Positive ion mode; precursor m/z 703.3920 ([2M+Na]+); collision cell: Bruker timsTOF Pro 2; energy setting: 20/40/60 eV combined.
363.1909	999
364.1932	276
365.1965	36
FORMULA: C18H24N6O
